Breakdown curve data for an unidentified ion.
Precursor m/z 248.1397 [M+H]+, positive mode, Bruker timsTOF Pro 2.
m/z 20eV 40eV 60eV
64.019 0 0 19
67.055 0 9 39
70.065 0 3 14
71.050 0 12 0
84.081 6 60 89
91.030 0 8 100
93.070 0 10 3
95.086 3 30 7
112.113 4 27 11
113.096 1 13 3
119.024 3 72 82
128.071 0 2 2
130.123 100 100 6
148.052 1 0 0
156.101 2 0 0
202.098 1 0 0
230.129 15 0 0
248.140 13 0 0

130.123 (C7H16NO+) rules the low-energy spectrum, and 91.030 (C5H3N2+) rules the high-energy one.
FRAGMENTS	230.129 C13H16N3O+, 130.123 C7H16NO+, 119.024 C6H3N2O+, 113.096 C7H13O+, 112.113 C7H14N+, 95.086 C7H11+, 91.030 C5H3N2+, 84.081 C5H10N+
FORMULA	C13H17N3O2
SMILES	N#Cc1c[nH]c(C(=O)N2CCCCC2CCO)c1
